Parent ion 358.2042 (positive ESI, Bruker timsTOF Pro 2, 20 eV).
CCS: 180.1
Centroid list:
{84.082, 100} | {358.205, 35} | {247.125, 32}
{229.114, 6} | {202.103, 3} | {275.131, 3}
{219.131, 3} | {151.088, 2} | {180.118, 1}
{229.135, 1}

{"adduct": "[M+H]+", "neutral_mass": "357.1965", "precursor_ion": "C19H25FN5O+", "fragments": "275.131 C14H16FN4O+, 84.082 C5H10N+", "diagnostic_ions": "84.082 = tetrahydropyridinium (piperidine type)", "formula": "C19H24FN5O", "rdbe": "10", "groups": "amide, secondary amine, benzene ring, piperidine, pyrrolidine, aryl fluoride", "smiles": "C1CCC(n2cc(C(=O)N3CCC(C)C3c3cccc(F)c3)nn2)CN1"}
